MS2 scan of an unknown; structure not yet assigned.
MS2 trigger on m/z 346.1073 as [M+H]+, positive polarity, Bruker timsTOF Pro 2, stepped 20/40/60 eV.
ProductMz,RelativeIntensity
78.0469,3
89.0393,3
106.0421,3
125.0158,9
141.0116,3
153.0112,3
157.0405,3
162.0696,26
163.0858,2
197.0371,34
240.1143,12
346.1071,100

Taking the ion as [M+H]+, the neutral mass is 346.1073 - 1.0073 = 345.1000 Da.
Mass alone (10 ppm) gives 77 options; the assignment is C16H16ClN5O2, error +2.2 ppm, RDBE 11.
Breaking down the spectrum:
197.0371 C10H10ClO2+, loss of C6H7N5
141.0116 C7H6ClO+, loss of C9H11N5O
125.0158 C7H6Cl+, loss of C9H11N5O2; chlorobenzyl
Bond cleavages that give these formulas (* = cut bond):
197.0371 *CCc1cc(Cl)c2c(c1)OCCO2
Best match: N-[2-(8-chloro-2,3-dihydro-1,4-benzodioxin-6-yl)ethyl]-2-methyl-2H-pyrazolo[3,4-d]pyrimidin-4-amine (C16H16ClN5O2), SMILES Cn1cc2c(NCCc3cc(Cl)c4c(c3)OCCO4)ncnc2n1
